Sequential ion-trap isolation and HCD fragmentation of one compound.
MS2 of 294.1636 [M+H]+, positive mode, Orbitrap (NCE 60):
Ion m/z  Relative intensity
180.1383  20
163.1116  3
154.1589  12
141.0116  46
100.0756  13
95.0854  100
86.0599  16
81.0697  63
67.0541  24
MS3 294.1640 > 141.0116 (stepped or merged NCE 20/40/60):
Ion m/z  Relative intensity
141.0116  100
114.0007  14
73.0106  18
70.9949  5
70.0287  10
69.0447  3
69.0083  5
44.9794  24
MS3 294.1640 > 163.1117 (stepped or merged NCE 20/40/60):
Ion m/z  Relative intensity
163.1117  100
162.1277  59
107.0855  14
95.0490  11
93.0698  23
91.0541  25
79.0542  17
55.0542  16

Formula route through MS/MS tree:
C15H24N3OS+ -(C10H19N)-> C5H5N2OS+
C15H24N3OS+ -(C4H9N3S)-> C11H15O+
Question: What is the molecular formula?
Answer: C15H23N3OS
Question: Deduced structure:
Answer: Cc1csc(NC(=O)N2CCCC3(CCCCC3)C2)n1
Question: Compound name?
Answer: N-(4-methyl-1,3-thiazol-2-yl)-2-azaspiro[5.5]undecane-2-carboxamide
